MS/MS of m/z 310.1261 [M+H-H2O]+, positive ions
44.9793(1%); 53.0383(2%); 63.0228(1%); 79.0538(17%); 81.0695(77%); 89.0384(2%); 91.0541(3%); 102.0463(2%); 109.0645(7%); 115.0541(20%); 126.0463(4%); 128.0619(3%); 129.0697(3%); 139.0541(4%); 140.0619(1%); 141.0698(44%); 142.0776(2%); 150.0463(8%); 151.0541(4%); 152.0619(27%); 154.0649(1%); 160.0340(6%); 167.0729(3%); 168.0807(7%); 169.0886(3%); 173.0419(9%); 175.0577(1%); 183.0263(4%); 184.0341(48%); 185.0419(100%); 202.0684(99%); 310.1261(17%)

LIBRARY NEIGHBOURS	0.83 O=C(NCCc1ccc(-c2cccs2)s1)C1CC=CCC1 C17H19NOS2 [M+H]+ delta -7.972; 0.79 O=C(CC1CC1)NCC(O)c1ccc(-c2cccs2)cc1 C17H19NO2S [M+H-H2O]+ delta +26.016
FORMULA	C19H21NO2S
SMILES	C(NC(=O)C1CC=CCC1)C(O)c1ccc(-c2cccs2)cc1
INSTRUMENT	Orbitrap ID-X, MSn scans merged into one pseudo-MS2
COLLISION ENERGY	NCE 20/30/40/60 merged
